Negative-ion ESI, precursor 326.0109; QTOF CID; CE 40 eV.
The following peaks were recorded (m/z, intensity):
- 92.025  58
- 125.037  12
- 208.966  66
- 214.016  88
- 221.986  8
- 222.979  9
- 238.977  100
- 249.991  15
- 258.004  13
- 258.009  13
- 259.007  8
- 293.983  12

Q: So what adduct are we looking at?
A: [M-H]-
Q: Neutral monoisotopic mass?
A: 327.0177
Q: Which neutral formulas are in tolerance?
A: C7H8F3N7OS2 (-0.6 ppm), C13H11Cl2N3O3 (+1.3 ppm), C11H13Cl2F2N3S (+2.0 ppm), C13H10FNO6S (-9.5 ppm); 97 CHNOPSFCl formulas within 10 ppm
Q: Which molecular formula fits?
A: C13H11Cl2N3O3
Q: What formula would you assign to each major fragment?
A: 293.983 C12H6Cl2N3O2-; 92.025 C4H2N3-
Q: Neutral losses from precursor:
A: CH4O (methanol) to 293.983
Q: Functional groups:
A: ester, amide, methoxy, benzene ring, pyrazole, aryl chloride
Q: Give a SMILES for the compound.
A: COC(=O)C(NC(=O)c1cc[nH]n1)c1ccc(Cl)cc1Cl
Q: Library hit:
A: methyl 2-(2,4-dichlorophenyl)-2-[(1H-pyrazol-3-yl)formamido]acetate
